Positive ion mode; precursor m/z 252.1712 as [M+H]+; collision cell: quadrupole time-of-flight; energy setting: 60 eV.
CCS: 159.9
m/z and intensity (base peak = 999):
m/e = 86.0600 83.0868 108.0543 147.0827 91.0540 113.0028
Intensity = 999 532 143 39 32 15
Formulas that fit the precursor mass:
C13H21N3O2 (+2.2 ppm), C10H22FN3O3 (-2.4 ppm), C11H26NO3P (-4.4 ppm), C12H26ClNO2 (-5.1 ppm), C8H22ClN7 (+5.6 ppm)
Best-fit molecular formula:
C13H21N3O2
Resolved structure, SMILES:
C1CCCCC1NC(=O)N(C)c1c(C)noc1C
